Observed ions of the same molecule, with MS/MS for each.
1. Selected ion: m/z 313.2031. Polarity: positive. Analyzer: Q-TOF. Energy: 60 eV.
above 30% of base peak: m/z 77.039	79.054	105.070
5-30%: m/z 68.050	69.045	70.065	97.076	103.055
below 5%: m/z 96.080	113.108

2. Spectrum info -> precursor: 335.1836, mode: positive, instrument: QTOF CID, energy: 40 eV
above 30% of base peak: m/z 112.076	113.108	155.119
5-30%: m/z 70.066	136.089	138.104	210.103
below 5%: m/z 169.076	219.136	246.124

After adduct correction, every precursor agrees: 312.1958 from 313.2031 as [M+H]+, 312.1944 from 335.1836 as [M+Na]+.
Question: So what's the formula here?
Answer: C18H24N4O
Question: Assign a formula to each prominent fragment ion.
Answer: from the [M+H]+ precursor, 105.070 C8H9+, 103.055 C8H7+, 79.054 C6H7+, 77.039 C6H5+, 68.050 C4H6N+
Question: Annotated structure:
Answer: CC(c1ccccc1)N1CCC(NC(=O)C(C)n2ccnc2)C1
